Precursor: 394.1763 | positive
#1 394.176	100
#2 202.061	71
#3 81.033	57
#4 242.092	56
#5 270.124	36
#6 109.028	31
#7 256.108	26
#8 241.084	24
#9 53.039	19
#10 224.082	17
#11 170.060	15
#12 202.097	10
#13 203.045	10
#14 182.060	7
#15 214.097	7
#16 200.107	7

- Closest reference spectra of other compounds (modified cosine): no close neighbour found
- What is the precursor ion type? [M+H]+
- Determine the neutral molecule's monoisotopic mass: 393.1689
- Elemental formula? C22H23N3O4
- Assign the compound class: Pyrimidines and pyrimidine derivatives
- Substructures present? phenol; benzene ring; pyrimidine
- Annotated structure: C=C(C)COc1ccc(-c2nc(N)ncc2Oc2ccccc2OCC)c(O)c1
- Which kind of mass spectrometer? Orbitrap ID-X, MSn scans merged into one pseudo-MS2
- Energy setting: stepped or merged NCE 20/40/45/60
